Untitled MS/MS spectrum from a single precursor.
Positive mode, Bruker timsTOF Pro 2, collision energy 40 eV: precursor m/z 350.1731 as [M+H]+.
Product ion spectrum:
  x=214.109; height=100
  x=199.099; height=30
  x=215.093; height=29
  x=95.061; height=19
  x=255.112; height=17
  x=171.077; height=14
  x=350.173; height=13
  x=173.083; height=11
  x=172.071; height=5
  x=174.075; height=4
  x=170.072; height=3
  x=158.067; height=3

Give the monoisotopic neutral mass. 349.1651. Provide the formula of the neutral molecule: C18H19N7O. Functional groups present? pyridine, pyrazole. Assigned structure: Cc1cc(C)n(-c2ccc(-c3noc(CCc4cnn(C)c4)n3)cn2)n1. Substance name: 2-(3,5-dimethyl-1H-pyrazol-1-yl)-5-{5-[2-(1-methyl-1H-pyrazol-4-yl)ethyl]-1,2,4-oxadiazol-3-yl}pyridine.
